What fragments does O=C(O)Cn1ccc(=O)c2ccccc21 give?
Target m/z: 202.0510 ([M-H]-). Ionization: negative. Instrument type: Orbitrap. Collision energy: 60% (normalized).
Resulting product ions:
  52.0191,49
  55.0188,11
  65.9984,6
  102.0350,100
  128.0508,53 = C9H6N-
  130.0665,12 = C9H8N-
  144.0456,17 = C9H6NO-
  157.0536,38 = C10H7NO-
  158.0615,42 = C10H8NO-
